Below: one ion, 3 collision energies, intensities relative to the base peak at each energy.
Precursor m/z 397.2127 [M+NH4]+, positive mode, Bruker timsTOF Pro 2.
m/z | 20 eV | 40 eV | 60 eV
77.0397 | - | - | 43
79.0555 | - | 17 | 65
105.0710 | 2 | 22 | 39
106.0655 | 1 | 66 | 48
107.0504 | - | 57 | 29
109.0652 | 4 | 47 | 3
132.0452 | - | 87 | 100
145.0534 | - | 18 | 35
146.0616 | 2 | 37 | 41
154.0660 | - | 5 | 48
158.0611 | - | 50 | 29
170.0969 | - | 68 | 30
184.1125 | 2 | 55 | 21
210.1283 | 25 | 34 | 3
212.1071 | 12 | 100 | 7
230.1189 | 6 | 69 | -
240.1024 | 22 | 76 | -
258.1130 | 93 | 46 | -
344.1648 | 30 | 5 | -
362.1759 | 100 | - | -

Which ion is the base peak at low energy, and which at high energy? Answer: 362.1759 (C23H24NO3+) and 132.0452 (C8H6NO+), respectively.
Give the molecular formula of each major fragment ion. 362.1759 C23H24NO3+, 344.1648 C23H22NO2+, 258.1130 C15H16NO3+, 240.1024 C15H14NO2+, 230.1189 C14H16NO2+, 212.1071 C14H14NO+, 210.1283 C15H16N+, 184.1125 C13H14N+
Chemical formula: C23H25NO4
Identify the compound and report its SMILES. O=C(Nc1cccc(COCCc2ccccc2)c1)C1CC2(C1)CC2C(=O)O
Name: 5-({3-[(2-phenylethoxy)methyl]phenyl}carbamoyl)spiro[2.3]hexane-1-carboxylic acid
